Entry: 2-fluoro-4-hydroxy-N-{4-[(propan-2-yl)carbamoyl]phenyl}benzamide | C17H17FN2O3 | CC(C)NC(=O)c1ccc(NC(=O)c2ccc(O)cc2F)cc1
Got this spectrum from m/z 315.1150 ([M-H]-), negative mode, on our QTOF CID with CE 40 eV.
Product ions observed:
> 30 %: 177.103,111.025,92.051. 5–30 %: 209.048,210.055,91.019,253.062. ≤ 5 %: 295.110,135.056,134.048.
